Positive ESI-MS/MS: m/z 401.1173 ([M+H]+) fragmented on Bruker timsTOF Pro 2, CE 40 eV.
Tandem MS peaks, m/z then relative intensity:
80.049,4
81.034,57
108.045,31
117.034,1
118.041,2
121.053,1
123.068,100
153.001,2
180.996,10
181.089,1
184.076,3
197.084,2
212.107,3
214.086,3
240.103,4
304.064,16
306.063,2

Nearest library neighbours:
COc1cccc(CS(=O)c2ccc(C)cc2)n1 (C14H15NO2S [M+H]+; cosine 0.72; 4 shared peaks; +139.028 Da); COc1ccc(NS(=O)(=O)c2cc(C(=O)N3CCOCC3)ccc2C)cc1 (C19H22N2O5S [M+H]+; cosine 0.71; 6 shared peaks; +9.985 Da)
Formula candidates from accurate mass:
C28H16O3 (+0.2 ppm), C20H20N2O5S (+1.8 ppm), C17H18F6O4 (-2.3 ppm), C14H25FN2O6S2 (-9.5 ppm); 193 CHNOPSFCl formulas within 10 ppm
Top-ranked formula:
C20H20N2O5S
Mass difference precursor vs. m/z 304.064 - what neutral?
C5H7NO
SMILES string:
S(=O)(=O)(Nc1ccccc1OC)c1cc(C(=O)NCc2ccco2)ccc1C
